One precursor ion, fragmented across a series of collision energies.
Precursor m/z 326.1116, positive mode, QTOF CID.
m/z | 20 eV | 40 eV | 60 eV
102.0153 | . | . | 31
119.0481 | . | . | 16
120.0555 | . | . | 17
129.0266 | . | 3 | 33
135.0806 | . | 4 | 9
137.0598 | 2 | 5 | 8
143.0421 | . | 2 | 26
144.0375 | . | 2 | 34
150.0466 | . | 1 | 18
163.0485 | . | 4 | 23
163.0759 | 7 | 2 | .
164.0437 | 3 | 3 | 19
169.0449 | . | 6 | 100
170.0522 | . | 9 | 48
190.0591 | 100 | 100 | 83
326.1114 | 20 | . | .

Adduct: [M+H]+
Fragments: 190.0591 C7H7F3N3+, 170.0522 C7H6F2N3+, 164.0437 C5H5F3N3+, 150.0466 C7H5FN3+, 120.0555 C6H6N3+, 119.0481 C8H7O+
Formula: C15H14F3N3O2
Smiles: COc1ccc2c(c1)OCCN(c1nccc(C(F)(F)F)n1)C2
